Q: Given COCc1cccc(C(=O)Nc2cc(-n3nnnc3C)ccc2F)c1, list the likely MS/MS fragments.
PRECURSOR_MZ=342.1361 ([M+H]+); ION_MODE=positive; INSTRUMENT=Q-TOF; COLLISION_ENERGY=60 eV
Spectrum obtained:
149.0596/11 [C9H9O2+],
121.0651/9 [C8H9O+],
119.0496/5 [C8H7O+],
104.0496/2 [C7H6N+],
91.0542/18 [C7H7+],
89.0386/100 [C7H5+],
77.0385/9 [C6H5+],
63.0229/3
CCS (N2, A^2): 190.2
